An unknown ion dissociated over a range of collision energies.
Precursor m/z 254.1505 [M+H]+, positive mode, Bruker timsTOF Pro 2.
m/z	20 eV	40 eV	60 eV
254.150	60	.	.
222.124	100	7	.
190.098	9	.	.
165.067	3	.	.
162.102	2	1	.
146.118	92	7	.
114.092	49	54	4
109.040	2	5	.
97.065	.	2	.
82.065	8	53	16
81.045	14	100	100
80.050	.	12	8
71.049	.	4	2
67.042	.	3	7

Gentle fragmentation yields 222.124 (C11H16N3O2+) as the main ion, while stronger fragmentation makes 81.045 (C4H5N2+) the main ion.
Base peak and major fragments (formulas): 222.124 C11H16N3O2+; 146.118 C7H16NO2+; 114.092 C6H12NO+; 82.065 C5H8N+; 81.045 C4H5N2+; 80.050 C5H6N+
Q: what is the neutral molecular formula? C12H19N3O3
Molecular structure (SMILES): COCC1CC(OC)CN1C(=O)Cc1ccn[nH]1
